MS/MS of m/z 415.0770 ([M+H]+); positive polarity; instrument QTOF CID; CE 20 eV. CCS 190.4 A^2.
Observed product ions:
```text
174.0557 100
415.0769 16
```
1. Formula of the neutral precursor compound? C19H19BrN4O2
2. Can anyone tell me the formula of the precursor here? C19H20BrN4O2+
3. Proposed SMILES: O=C1CCc2cc(C(=O)N3CCN(c4ccc(Br)cn4)CC3)ccc2N1
